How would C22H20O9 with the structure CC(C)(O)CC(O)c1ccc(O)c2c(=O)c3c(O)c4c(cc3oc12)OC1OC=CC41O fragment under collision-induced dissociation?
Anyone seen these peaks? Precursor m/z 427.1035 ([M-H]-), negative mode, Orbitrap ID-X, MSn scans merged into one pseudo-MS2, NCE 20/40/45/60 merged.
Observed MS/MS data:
- (117.035, 0.07)
- (161.024, 0.10)
- (167.050, 0.10)
- (168.058, 0.05)
- (195.045, 0.17)
- (224.047, 0.22) [C14H8O3-]
- (251.070, 0.11)
- (252.042, 0.33) [C15H8O4-]
- (279.065, 0.25) [C17H11O4-]
- (281.044, 0.06) [C16H9O5-]
- (295.059, 0.44) [C17H11O5-]
- (307.059, 0.57) [C18H11O5-]
- (308.031, 0.58) [C17H8O6-]
- (323.054, 0.42) [C18H11O6-]
- (351.048, 0.35) [C19H11O7-]
- (427.101, 1.00) [C22H19O9-]
